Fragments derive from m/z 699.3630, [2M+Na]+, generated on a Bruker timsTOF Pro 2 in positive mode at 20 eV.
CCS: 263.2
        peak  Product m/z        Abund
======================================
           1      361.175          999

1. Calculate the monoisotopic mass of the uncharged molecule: 338.1855
2. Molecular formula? C18H22N6O
